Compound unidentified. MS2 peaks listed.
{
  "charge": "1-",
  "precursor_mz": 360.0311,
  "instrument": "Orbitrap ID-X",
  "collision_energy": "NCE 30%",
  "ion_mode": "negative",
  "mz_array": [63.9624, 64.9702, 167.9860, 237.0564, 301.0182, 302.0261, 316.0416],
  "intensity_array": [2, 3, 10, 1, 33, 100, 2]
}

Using [M-H]-, the arithmetic 360.0311 + 1.0073 gives 361.0384 Da for M.
Of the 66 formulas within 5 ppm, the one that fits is C14H16ClNO6S (-0.9 ppm, RDBE 7).
How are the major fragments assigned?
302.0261 C12H13ClNO4S-, loss of C2H2O2
301.0182 C12H12ClNO4S-, loss of C2H3O2
167.9860 C7H3ClNO2-, loss of C7H12O4S
Final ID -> O=C(O)COc1ccc(NC(=O)CC2CCS(=O)(=O)C2)cc1Cl | C14H16ClNO6S
